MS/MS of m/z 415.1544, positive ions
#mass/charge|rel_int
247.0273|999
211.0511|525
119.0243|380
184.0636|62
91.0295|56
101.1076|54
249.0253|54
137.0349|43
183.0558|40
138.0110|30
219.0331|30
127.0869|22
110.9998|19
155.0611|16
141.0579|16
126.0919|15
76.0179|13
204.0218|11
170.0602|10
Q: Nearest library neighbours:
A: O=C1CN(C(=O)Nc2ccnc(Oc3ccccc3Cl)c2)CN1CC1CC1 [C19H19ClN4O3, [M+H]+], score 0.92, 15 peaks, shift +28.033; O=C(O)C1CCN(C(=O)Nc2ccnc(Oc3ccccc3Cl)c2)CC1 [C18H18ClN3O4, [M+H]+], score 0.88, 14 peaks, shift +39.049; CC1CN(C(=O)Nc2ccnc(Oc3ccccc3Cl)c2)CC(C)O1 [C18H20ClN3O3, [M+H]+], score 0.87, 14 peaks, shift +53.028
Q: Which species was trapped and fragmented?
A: [M+H]+
Q: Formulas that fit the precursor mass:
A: C21H23ClN4O3 (+3.0 ppm), C10H22F4N6O7 (-3.6 ppm), C18H26F4O4S (-4.0 ppm); 179 CHNOPSFCl formulas within 10 ppm
Q: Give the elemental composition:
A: C21H23ClN4O3
Q: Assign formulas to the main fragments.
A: 247.0273 C12H8ClN2O2+; 211.0511 C12H7N2O2+; 183.0558 C11H7N2O+; 137.0349 C6H5N2O2+; 119.0243 C6H3N2O+; 101.1076 C5H13N2+; 91.0295 C5H3N2+
Q: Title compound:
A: N-[2-(2-chlorophenoxy)pyridin-4-yl]-4-cyclopropanecarbonyl-1,4-diazepane-1-carboxamide
Q: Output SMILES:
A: O=C(Nc1ccnc(Oc2ccccc2Cl)c1)N1CCCN(C(=O)C2CC2)CC1
Q: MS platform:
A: Bruker timsTOF Pro 2
Q: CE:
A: 60 eV
Q: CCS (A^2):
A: 194.2
